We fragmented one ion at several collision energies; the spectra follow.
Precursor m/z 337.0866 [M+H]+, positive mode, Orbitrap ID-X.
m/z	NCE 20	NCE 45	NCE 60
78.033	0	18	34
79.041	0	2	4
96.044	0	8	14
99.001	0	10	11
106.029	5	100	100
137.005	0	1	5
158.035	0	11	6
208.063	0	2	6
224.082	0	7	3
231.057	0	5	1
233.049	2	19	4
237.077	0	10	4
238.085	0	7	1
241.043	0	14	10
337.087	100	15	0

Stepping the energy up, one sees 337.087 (C16H13N6OS+) lose its lead to 106.029 (C6H4NO+).
Label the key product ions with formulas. 106.029 C6H4NO+; 78.033 C5H4N+
Formula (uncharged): C16H12N6OS
Connectivity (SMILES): n1c(-c2cccc(NC(=O)c3cccnc3)c2)sc2nnc(C)n12
Which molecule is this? N-[3-(3-methyl[1,2,4]triazolo[3,4-b][1,3,4]thiadiazol-6-yl)phenyl]nicotinamide
